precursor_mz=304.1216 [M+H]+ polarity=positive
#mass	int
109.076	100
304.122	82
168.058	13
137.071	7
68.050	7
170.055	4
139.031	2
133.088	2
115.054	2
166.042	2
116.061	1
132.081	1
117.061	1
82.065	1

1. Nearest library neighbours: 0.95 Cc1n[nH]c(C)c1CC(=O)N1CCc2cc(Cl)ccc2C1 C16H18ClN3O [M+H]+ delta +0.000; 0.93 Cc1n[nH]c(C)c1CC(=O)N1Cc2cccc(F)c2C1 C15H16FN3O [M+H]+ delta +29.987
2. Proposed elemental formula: C16H18ClN3O
3. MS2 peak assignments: 168.058 C9H11ClN+, 137.071 C7H9N2O+, 109.076 C6H9N2+
4. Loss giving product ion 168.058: C7H8N2O
5. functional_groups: amide; benzene ring; pyrazole; aryl chloride
6. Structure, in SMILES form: Cc1n[nH]c(C)c1CC(=O)N1CCc2cccc(Cl)c2C1
7. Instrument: Bruker timsTOF Pro 2
8. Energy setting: 20/40/60 eV combined
9. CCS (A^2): 177.4
